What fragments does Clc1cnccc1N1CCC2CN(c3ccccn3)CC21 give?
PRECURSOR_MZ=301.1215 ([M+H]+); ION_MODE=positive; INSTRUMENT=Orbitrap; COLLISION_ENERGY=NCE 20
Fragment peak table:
173.1075 9
207.0686 6
301.1217 100
